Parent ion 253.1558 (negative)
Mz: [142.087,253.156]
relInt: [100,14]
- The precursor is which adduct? [M-H]-
- Which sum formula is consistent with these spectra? C13H22N2O3
- Proposed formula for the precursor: C13H21N2O3-
- Inferred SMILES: O=C(O)CCC1CCN(C(=O)NC2CCCC2)C1
- Which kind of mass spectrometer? Orbitrap ID-X
- Energy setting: stepped or merged NCE 15/20/60
